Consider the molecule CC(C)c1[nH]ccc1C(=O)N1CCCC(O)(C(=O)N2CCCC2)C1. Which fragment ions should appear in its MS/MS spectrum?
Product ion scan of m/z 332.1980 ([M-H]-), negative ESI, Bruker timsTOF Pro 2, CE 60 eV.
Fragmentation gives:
78.0345=83
80.0502=291
92.0509=210
94.0316=105
96.0449=222
98.0615=337
107.0503=71
108.0827=999
120.0441=115
120.0827=115
136.0769=182
150.0552=72
233.1286=614
233.1416=98
Collision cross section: 185.4
